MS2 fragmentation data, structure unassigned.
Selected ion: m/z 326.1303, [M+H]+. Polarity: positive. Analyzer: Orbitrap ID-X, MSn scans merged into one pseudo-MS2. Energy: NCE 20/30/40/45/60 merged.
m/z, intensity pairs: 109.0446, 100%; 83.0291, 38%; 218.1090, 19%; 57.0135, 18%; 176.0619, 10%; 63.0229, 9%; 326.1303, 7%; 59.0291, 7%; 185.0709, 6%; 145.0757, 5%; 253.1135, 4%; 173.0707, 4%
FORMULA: C18H16FN3O2
GROUPS: amide, benzene ring, indole, aryl fluoride
SMILES: c1(CNC(=O)C(=O)Nc2ccc3[nH]c(C)cc3c2)ccc(F)cc1
